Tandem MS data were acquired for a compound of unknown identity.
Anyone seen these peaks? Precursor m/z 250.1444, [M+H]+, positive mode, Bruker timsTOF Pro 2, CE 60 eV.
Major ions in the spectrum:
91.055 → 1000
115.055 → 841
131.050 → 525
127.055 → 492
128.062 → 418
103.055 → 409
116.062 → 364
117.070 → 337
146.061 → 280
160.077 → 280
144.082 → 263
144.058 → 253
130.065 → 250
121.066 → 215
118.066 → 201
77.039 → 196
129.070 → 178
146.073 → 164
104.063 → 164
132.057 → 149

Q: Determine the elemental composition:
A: C14H19NO3
Q: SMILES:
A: COc1cccc2c1CCN(C(=O)C(C)O)CC2
